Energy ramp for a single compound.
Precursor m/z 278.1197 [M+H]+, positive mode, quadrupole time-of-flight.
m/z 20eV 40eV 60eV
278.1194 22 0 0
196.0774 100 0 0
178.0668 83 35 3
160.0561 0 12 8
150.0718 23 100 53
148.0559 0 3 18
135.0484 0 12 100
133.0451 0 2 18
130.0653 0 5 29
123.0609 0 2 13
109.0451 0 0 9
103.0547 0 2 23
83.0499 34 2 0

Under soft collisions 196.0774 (C10H11FNO2+) leads; under hard collisions 135.0484 (C8H6FN+) leads.
Fragments: 196.0774 C10H11FNO2+; 178.0668 C10H9FNO+; 160.0561 C10H7FN+; 150.0718 C9H9FN+; 148.0559 C9H7FN+; 135.0484 C8H6FN+; 133.0451 C9H6F+; 130.0653 C9H8N+
Formula: C15H16FNO3
Name: 1-cyclobutanecarbonyl-6-fluoro-1,2,3,4-tetrahydroquinoline-3-carboxylic acid
Smiles: O=C(O)C1Cc2cc(F)ccc2N(C(=O)C2CCC2)C1
